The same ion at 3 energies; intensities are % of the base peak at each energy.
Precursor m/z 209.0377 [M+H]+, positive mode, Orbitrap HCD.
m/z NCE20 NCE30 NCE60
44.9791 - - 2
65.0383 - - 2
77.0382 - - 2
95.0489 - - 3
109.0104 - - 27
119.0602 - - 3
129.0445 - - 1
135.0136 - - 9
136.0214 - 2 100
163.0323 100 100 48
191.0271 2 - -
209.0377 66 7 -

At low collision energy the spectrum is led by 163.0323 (C8H7N2S+); at high energy, 136.0214 (C7H6NS+) takes over.
FRAGMENTS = 163.0323 C8H7N2S+; 136.0214 C7H6NS+
FORMULA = C9H8N2O2S
SMILES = O=C(O)CNc1nc2ccccc2s1
